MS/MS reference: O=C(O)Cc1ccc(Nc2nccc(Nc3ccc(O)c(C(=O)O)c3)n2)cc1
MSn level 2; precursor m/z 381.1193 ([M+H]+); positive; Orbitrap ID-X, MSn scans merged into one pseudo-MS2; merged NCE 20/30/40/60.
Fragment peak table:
80.049 (2, C5H6N+), 108.044 (6, C6H6NO+), 131.060 (3), 132.044 (4, C8H6NO+), 157.039 (3), 159.055 (6), 182.071 (6, C11H8N3+), 187.050 (3), 261.113 (6, C16H13N4+), 289.108 (13, C17H13N4O+), 317.103 (9, C18H13N4O2+), 345.098 (100, C19H13N4O3+), 363.108 (17, C19H15N4O4+), 381.119 (26, C19H17N4O5+)
